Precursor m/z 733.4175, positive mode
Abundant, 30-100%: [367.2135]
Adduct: [2M+H]+
Neutral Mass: 366.2056
Formula: C21H26N4O2
Precursor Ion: C42H53N8O4+
Fragments: 367.2135 C21H27N4O2+
Instrument: Bruker timsTOF Pro 2
Collision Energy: 20 eV
Ccs: 269.1
